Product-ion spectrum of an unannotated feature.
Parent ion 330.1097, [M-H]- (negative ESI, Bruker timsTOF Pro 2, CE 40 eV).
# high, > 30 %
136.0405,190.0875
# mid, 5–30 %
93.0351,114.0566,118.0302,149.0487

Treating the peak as [M-H]- leaves a neutral of 330.1097 + 1.0073 = 331.1170 Da.
Exam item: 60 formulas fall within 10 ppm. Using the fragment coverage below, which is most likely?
C16H17N3O5 +0.5 ppm, 100%
C13H18FN3O6 -3.0 ppm, 100%
C17H13N7O -3.6 ppm, 100%
C17H13N7O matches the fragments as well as C16H17N3O5; still, the formula is C16H17N3O5 (+0.5 ppm, RDBE 10).
Peak-by-peak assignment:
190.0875 C11H12NO2-, loss of C5H4N2O3
149.0487 C8H7NO2-, loss of C8H9N2O3
136.0405 C7H6NO2-, loss of C9H10N2O3
118.0302 C7H4NO-, loss of C9H12N2O4
93.0351 C6H5O-, loss of C10H11N3O4
Putative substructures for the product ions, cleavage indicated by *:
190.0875 *Oc1ccccc1C(=O)N1CCC(*)C1
93.0351 *Oc1ccccc1*
Structure: Cc1nc(COc2ccccc2C(=O)N2CCC(C(=O)O)C2)no1 (C16H17N3O5).
